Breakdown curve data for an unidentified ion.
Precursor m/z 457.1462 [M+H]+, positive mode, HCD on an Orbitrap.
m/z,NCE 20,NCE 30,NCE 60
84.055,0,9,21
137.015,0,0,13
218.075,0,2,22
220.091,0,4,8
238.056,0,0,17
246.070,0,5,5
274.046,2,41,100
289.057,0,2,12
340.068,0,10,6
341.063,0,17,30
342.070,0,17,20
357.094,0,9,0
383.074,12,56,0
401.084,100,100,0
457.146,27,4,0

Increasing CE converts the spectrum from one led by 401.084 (C19H18ClN4O2S+) to one led by 274.046 (C15H13ClNS+).
Question: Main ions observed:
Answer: 401.084 C19H18ClN4O2S+, 383.074 C19H16ClN4OS+, 341.063 C17H14ClN4S+, 340.068 C18H15ClN3S+, 274.046 C15H13ClNS+, 218.075 C11H12N3S+, 84.055 C3H6N3+
Question: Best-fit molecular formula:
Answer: C23H25ClN4O2S
Question: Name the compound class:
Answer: Thienodiazepines
Question: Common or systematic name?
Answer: (-)-JQ1
Question: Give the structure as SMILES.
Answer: n12c(C)nnc1C(CC(=O)OC(C)(C)C)N=C(c1ccc(Cl)cc1)c1c-2sc(C)c1C
